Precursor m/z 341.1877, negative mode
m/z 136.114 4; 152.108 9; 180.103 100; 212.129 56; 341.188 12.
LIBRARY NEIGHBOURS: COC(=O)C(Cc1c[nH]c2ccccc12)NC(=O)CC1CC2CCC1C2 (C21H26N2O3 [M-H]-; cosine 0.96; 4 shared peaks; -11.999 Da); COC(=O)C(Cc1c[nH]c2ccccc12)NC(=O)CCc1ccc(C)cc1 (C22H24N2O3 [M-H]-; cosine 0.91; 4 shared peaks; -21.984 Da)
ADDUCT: [M-H]-
NEUTRAL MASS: 342.1943
FORMULA: C20H26N2O3
FRAGMENTS: 212.129 C11H18NO3-; 180.103 C10H14NO2-; 152.108 C9H14NO-; 136.114 C9H14N-
SMILES: COC(=O)C(Cc1c[nH]c2ccccc12)NC(=O)CCC1CCCC1
INSTRUMENT: Bruker timsTOF Pro 2
COLLISION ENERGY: 20/40/60 eV combined
CCS: 181.3
